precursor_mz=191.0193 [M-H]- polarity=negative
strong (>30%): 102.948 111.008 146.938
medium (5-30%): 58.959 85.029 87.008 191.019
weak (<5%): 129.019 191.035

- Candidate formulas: C6H8O7 (-2.2 ppm), C5H3F3N4O (+3.5 ppm), C7H9FO3S (+4.9 ppm); 4 CHNOPSFCl formulas within 5 ppm
- Write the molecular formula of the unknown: C6H8O7
- Note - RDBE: 3
- Instrument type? Orbitrap ID-X
- Energy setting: NCE 20%
